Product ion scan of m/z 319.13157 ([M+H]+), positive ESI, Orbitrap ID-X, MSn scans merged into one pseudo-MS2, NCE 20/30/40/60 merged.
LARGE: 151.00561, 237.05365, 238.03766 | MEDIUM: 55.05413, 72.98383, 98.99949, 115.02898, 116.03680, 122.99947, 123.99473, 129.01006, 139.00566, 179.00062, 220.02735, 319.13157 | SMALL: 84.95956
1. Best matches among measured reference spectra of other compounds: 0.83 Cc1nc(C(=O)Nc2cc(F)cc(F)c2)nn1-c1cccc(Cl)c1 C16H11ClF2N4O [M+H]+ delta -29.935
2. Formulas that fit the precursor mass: C16H19ClN4O (-1.4 ppm), C9H16ClFN10 (+3.4 ppm), C13H19F5O3 (-3.6 ppm), C9H15F5N6O (+4.9 ppm); 30 CHNOPSFCl formulas within 5 ppm
3. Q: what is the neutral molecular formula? C16H19ClN4O
4. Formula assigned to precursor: C16H20ClN4O+
5. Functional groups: amide, benzene ring, aryl chloride
6. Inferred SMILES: Cc1nc(C(=O)NC2CCCCC2)nn1-c1cccc(Cl)c1
